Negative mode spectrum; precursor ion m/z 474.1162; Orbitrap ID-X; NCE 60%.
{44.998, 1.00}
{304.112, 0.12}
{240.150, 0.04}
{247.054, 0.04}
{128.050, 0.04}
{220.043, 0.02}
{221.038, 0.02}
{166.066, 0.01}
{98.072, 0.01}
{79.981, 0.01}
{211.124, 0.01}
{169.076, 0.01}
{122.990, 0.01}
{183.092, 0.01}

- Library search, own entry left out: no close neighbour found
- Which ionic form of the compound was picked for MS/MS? [M+HCOO]-
- Formulas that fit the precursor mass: C21H23N3O3S2 (-0.2 ppm), C20H23Cl2F2N3O (-1.5 ppm), C17H26ClF2NO5S (-1.9 ppm), C18H21F6NO2S (-4.0 ppm), C19H28NO4PS2 (-4.1 ppm); 111 CHNOPSFCl formulas within 5 ppm
- From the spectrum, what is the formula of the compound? C21H23N3O3S2
- Proposed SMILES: CC1=C(c2ccccc2)S(=O)(=O)N=C1N1CCCN(C(=O)Cc2cccs2)CC1
- Which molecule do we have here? 1-[4-(4-METHYL-1,1-DIOXIDO-5-PHENYL-3-ISOTHIAZOLYL)-1,4-DIAZEPAN-1-YL]-2-(2-THIENYL)ETHANONE
